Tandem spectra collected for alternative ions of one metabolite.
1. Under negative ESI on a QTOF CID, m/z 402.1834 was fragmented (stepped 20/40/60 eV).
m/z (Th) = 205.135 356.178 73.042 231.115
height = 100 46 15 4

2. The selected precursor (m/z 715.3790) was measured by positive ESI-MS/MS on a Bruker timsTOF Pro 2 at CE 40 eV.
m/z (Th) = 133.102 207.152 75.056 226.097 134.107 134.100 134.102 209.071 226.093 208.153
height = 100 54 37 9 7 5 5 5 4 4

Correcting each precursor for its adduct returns 357.1852 from 402.1834 as [M+HCOO]-, 357.1859 from 715.3790 as [2M+H]+.
Which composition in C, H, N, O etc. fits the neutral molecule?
C20H24FN3O2
Label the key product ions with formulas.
from the [2M+H]+ precursor, 226.097 C13H12N3O+, 75.056 C2H7N2O+
Report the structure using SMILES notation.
c1cc(F)ccc1CNC(=O)NCC(=O)NC(C)c1cc(C)ccc1C
